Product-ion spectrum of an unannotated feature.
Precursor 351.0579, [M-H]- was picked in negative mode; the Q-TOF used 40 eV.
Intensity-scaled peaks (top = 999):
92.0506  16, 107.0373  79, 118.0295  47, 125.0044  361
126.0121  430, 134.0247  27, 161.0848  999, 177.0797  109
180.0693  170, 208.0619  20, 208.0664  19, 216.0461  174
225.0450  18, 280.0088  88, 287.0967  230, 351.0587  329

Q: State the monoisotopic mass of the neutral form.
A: 352.0648
Q: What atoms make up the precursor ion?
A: C16H16ClN2O3S-
Q: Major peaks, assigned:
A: 126.0121 C6H5ClN-, 118.0295 C7H4NO-
Q: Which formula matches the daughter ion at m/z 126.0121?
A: C6H5ClN-
Q: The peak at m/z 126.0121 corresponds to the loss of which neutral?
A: C10H11NO3S
Q: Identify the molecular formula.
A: C16H17ClN2O3S
Q: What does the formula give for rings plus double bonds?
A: 9
Q: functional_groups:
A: amide, aniline nitrogen, sulfonamide, benzene ring, aryl chloride
Q: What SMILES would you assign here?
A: c1cc(Cl)ccc1NS(=O)(=O)c1ccc(NC(=O)CCC)cc1
